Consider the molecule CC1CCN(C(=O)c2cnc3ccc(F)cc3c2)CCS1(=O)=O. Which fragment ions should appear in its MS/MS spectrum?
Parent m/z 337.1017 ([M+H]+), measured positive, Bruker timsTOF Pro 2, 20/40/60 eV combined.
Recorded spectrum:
146.041 (31.7)
148.056 (14.2)
161.064 (3.6)
174.036 (29.1)
176.052 (26.3)
188.051 (3.1)
203.098 (2.6)
337.103 (100.0)
CCS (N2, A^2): 176.4
